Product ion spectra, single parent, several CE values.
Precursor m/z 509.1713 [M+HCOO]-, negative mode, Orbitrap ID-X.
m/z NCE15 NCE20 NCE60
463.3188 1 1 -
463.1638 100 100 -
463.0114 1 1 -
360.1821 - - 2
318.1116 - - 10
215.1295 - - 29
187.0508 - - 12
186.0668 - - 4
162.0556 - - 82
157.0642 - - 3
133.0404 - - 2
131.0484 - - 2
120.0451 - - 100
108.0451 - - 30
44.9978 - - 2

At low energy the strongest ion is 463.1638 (C24H24ClN6O2-), but at high energy 120.0451 (C7H6NO-) outgrows it.
FRAGMENTS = 463.1638 C24H24ClN6O2-; 318.1116 C15H17ClN5O-; 162.0556 C9H8NO2-; 120.0451 C7H6NO-; 108.0451 C6H6NO-
FORMULA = C24H25ClN6O2
SMILES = C=CC(=O)Nc1cccc(Oc2nc(Nc3ccc(N4CCN(C)CC4)cc3)ncc2Cl)c1
